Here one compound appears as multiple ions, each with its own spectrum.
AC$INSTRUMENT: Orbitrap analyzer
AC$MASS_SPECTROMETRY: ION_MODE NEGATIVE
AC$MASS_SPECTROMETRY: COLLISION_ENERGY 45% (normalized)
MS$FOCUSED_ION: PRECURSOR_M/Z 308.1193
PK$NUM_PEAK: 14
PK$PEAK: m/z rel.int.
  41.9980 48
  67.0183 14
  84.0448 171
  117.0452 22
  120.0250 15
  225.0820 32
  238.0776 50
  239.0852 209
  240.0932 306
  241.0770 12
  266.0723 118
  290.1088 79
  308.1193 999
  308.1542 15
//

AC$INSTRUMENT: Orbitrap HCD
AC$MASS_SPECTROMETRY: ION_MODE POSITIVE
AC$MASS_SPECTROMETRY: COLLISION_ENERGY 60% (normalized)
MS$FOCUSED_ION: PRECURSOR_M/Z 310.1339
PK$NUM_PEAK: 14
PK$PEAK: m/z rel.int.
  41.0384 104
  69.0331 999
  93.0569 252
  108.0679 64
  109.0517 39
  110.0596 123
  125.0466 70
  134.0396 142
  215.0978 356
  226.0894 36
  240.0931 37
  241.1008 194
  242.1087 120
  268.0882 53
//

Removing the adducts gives 309.1266 from 308.1193 as [M-H]-; 309.1266 from 310.1339 as [M+H]+.
Formula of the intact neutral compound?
C18H16FN3O
What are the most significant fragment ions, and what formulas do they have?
from the [M+H]+ precursor, 268.0882 C15H11FN3O+, 242.1087 C14H13FN3+, 240.0931 C14H11FN3+, 69.0331 C4H5O+, 41.0384 C3H5+
Inferred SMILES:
Cc1ccn2c(NC(=O)C3CC3)c(-c3ccc(F)cc3)nc2c1
